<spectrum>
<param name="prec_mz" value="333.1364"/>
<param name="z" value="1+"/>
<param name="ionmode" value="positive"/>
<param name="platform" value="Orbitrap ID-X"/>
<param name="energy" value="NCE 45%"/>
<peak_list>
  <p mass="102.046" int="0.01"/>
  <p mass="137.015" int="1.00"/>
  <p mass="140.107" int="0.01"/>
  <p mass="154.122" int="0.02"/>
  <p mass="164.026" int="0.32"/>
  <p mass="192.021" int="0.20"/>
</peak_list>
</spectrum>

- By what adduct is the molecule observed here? [M+H]+
- Anyone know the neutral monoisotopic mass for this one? 332.1292
- Ion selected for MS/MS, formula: C18H22ClN2O2+
- Fragment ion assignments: 192.021 C10H7ClNO+; 164.026 C9H7ClN+
- Composition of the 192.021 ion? C10H7ClNO+
- Determine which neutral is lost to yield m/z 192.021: C8H15NO
- Candidate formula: C18H21ClN2O2
- Rings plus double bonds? 9
- Identify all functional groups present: tertiary amine; benzene ring; morpholine; aryl chloride
- Candidate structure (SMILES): Clc1ccc(-c2nc(CN3CCOC4CCCCC43)co2)cc1
